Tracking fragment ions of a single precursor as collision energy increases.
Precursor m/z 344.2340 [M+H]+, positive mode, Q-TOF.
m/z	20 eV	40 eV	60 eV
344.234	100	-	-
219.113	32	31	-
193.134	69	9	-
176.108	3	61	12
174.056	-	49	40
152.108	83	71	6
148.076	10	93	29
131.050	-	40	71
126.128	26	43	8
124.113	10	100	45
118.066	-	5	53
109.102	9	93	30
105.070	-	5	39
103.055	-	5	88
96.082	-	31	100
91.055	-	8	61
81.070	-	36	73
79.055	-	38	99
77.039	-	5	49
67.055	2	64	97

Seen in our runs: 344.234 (C20H30N3O2+) tops the low-energy scan, 96.082 (C6H10N+) tops the high-energy scan.
FRAGMENTS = 219.113 C12H15N2O2+; 193.134 C11H17N2O+; 176.108 C11H14NO+; 174.056 C10H8NO2+; 152.108 C9H14NO+; 148.076 C9H10NO+; 131.050 C9H7O+; 126.128 C8H16N+
FORMULA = C20H29N3O2
SMILES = CN(C)C(=O)c1cccc(CCNC(=O)N2CCCC2C2CCC2)c1
NAME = 2-cyclobutyl-N-{2-[3-(dimethylcarbamoyl)phenyl]ethyl}pyrrolidine-1-carboxamide
